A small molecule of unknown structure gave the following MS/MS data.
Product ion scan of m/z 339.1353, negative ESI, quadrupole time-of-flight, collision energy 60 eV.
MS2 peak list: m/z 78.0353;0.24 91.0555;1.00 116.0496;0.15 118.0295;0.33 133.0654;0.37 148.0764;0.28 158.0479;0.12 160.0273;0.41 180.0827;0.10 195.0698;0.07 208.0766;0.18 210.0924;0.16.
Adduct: [M-H]-
Formula: C19H20N2O4
Groups: carboxylic acid, amide, benzene ring, pyridine
Smiles: Cc1cc(C(=O)O)cc(C(=O)N(C)C2CCOC2c2cccnc2)c1
